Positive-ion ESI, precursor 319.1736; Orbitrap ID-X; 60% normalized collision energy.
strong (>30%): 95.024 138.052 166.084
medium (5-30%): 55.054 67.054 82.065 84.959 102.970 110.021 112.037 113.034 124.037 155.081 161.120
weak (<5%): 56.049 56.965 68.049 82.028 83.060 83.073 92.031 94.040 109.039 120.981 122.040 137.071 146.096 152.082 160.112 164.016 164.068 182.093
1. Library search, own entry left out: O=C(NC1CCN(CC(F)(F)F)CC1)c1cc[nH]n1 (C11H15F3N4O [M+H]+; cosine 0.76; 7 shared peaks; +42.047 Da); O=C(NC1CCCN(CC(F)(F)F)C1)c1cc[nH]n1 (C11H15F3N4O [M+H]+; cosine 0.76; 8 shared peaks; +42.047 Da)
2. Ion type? [M+H]+
3. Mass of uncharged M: 318.1667
4. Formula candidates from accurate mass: C16H27FO3S (-0.5 ppm), C14H21F3N4O (-1.3 ppm), C17H20F2N4 (+2.3 ppm), C7H18F4N10 (+3.5 ppm), C15H26O7 (-4.8 ppm); 14 CHNOPSFCl formulas within 5 ppm
5. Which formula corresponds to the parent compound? C14H21F3N4O
6. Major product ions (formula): 166.084 C7H11F3N+; 138.052 C5H7F3N+; 110.021 C3H3F3N+; 95.024 C4H3N2O+; 55.054 C4H7+
7. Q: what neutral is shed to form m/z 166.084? C7H11N3O
8. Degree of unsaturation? 5
9. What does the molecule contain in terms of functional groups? amide, tertiary amine, piperidine, pyrazole, trifluoromethyl
10. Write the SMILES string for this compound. CC(C)n1ccc(C(=O)NC2CCCN(CC(F)(F)F)C2)n1
